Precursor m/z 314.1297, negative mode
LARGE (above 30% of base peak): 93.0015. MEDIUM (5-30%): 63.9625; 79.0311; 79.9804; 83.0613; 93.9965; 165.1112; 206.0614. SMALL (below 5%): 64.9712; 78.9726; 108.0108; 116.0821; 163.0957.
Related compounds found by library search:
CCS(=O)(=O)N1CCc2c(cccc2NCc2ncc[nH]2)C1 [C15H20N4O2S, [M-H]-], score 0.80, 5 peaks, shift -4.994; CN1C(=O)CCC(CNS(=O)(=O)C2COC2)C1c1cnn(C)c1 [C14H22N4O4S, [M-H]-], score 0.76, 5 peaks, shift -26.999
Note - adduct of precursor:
[M-H]-
Best-fit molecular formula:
C12H21N5O3S
How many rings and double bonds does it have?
5
Contained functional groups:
amide, tertiary amine, sulfonamide, piperazine, pyrazole
Annotation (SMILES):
CCS(=O)(=O)NCC(=O)N1CCN(Cc2cn[nH]c2)CC1
MS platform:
Bruker timsTOF Pro 2
CE:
60 eV
CCS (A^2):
168.9
